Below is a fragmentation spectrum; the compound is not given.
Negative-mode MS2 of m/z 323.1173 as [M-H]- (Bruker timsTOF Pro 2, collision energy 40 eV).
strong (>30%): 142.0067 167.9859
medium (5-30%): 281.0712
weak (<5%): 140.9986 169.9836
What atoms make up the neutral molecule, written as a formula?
C16H21ClN2O3
Q: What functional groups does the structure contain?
amide, lactam, benzene ring, aryl chloride
Translate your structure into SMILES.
N(C(=O)C1CCCC(=O)N1C)c1cccc(Cl)c1OC(C)C
Compound:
N-[3-chloro-2-(propan-2-yloxy)phenyl]-1-methyl-6-oxopiperidine-2-carboxamide
